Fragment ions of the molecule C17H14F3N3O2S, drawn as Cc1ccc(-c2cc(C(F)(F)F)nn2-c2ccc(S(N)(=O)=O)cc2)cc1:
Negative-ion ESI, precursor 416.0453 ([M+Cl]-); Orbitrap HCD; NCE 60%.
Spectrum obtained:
61.970=4% = NOS-
68.995=100% = CF3-
77.965=9% = NO2S-
79.981=12% = H2NO2S-
130.053=4%
139.030=6%
159.036=18%
179.042=16%
221.095=5%
225.063=10% = C11H8F3N2-
246.104=4%
247.111=21%
249.082=6%
256.087=6%
268.095=3%
275.085=4%
276.093=39%
296.100=15%
316.106=17%
380.067=4% = C17H13F3N3O2S-
